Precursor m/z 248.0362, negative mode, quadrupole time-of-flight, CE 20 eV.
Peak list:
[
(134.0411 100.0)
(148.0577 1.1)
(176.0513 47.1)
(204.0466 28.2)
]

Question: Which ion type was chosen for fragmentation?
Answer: [M-H]-
Question: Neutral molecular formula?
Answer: C12H8FNO4
Question: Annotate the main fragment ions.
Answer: 204.0466 C11H7FNO2-, 176.0513 C10H7FNO-
Question: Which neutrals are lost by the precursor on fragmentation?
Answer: CO2 (carbon dioxide) to 204.0466
Question: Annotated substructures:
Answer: carboxylic acid; amide; benzene ring; furan; aryl fluoride
Question: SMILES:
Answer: c1cc(F)cc(NC(=O)c2cc(C(=O)O)co2)c1
